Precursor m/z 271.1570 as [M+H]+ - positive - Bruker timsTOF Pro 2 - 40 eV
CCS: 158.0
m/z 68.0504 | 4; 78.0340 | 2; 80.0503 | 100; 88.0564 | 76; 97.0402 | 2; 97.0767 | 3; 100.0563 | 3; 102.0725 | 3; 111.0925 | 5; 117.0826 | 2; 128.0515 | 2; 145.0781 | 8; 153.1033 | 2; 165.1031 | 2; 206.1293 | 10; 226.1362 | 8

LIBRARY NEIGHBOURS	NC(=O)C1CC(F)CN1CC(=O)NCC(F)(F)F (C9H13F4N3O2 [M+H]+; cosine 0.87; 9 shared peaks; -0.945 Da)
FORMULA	C12H19FN4O2
PRECURSOR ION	C12H20FN4O2+
SMILES	C(C#N)CN(CC)C(=O)CN1CC(F)CC1C(N)=O
